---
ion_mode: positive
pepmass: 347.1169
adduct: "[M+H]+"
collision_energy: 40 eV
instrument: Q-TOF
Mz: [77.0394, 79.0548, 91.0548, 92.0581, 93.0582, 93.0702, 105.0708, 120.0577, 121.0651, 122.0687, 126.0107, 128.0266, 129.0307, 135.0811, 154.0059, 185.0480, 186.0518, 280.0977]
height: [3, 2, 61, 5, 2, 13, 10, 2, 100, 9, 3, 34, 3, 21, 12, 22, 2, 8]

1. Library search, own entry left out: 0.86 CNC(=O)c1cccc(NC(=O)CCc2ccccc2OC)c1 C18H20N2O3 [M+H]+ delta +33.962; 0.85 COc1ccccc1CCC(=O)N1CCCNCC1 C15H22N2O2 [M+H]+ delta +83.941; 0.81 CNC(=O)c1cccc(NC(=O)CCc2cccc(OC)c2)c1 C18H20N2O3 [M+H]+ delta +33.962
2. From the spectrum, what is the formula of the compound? C18H19ClN2O3
3. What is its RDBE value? 10
4. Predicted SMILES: N(C)C(=O)c1ccc(Cl)c(NC(=O)CCc2ccccc2OC)c1
